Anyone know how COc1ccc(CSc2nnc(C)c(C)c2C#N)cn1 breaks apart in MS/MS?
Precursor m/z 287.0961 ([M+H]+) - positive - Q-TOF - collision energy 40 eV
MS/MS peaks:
strong (>30%): 108.045 [C6H6NO+] 122.061 [C7H8NO+] 154.033 [C7H8NOS+]
medium (5-30%): 94.067 [C6H8N+] 122.007 [C6H4NS+] 134.072 [C7H8N3+] 139.009 211.095
